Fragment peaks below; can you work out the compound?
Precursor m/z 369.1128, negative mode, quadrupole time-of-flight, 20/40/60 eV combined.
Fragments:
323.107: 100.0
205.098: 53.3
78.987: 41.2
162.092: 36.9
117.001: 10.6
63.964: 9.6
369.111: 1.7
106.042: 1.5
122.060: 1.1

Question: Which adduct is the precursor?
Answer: [M+HCOO]-
Question: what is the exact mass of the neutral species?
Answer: 324.1144
Question: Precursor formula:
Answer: C16H21N2O6S-
Question: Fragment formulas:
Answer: 323.107 C15H19N2O4S-, 205.098 C11H13N2O2-, 78.987 CH3O2S-
Question: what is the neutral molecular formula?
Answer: C15H20N2O4S
Question: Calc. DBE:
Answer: 7
Question: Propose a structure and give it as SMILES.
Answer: C=CCOc1ccccc1CNC(=O)NC1CCS(=O)(=O)C1
